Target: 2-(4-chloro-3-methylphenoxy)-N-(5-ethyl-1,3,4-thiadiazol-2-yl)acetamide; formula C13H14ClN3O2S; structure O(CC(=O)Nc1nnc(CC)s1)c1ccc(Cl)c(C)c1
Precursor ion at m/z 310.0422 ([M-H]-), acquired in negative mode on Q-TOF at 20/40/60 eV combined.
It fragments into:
Intense:
141.0113 [C7H6ClO-], 165.0230, 223.0282, 310.0426 [C13H13ClN3O2S-]
Moderate:
129.0129, 252.0368 [C11H11ClN3S-]
Faint:
128.0289 [C4H6N3S-]
Collision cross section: 175.2
